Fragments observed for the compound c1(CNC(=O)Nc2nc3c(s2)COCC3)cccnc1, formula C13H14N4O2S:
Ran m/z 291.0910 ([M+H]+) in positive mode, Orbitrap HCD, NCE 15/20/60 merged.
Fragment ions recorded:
above 30% of base peak: [93.057 [C6H7N+] / 127.032 [C5H7N2S+] / 135.055 [C7H7N2O+] / 157.043 [C6H9N2OS+]]
5-30%: [291.091 [C13H15N4O2S+]]
below 5%: [56.013 [C2H2NO+] / 109.076 [C6H9N2+]]
